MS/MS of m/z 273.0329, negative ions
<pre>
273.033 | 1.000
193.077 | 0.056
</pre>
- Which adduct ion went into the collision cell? [M-H]-
- Neutral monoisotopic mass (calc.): 274.0412
- Empirical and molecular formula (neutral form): C13H10N2O3S
- Give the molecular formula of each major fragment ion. 193.077 C13H9N2-
- How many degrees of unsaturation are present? 10
- Output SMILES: O=S(=O)(O)c1ccc2nc(-c3ccccc3)[nH]c2c1
- Known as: Ensulizole
- Instrument: Orbitrap ID-X
- Collision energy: 20% (normalized)
